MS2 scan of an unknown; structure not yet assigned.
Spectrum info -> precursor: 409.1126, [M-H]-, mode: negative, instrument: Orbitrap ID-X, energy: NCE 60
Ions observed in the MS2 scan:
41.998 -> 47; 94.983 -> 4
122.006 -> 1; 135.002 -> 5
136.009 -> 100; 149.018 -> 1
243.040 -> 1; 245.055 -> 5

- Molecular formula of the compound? C21H19FN4O2S
- Structure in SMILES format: Cc1nn(Cc2ccc(F)cc2)c2sc(C(=O)NCCc3ccc(=O)[nH]c3)cc12
